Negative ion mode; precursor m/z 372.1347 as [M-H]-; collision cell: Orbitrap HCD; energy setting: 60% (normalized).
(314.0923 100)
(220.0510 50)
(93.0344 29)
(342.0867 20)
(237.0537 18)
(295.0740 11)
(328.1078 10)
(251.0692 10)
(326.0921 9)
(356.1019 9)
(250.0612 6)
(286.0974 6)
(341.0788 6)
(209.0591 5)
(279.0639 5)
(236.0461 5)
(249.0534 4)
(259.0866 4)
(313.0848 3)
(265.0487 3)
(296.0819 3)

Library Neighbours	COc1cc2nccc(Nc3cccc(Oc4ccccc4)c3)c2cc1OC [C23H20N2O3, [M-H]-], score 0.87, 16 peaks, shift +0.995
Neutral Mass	373.1426
Candidate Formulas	C19H23ClF3NO (-0.1 ppm), C22H19N3O3 (-1.8 ppm), C16H25Cl2N5O (-4.4 ppm), C13H28ClN3O5S (-4.9 ppm); 47 CHNOPSFCl formulas within 5 ppm
Formula	C22H19N3O3
Precursor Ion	C22H18N3O3-
Fragments	342.0867 C20H12N3O3-; 314.0923 C19H12N3O2-; 93.0344 C6H5O-
Class	Benzene and substituted derivatives / Diphenylethers
Groups	methoxy, aniline nitrogen, benzene ring, pyrimidine
Smiles	COc1cc2ncnc(Nc3ccc(Oc4ccccc4)cc3)c2cc1OC
